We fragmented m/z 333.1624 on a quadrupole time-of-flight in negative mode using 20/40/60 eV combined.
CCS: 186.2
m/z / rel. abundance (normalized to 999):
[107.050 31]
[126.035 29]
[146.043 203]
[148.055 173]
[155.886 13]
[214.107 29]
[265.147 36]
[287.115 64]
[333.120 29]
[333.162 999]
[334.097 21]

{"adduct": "[M-H]-", "formula": "C18H23FN2O3", "smiles": "COC1(C(C)NC(=O)Cc2c[nH]c3cc(F)ccc23)CCOCC1"}
